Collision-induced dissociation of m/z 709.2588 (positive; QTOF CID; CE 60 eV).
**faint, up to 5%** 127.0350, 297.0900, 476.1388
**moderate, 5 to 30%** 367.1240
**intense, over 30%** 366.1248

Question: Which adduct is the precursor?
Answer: [2M+Na]+
Question: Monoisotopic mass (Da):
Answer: 343.1354
Question: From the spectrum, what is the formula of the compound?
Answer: C18H21N3O2S
Question: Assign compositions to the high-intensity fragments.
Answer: 366.1248 C18H21N3NaO2S+
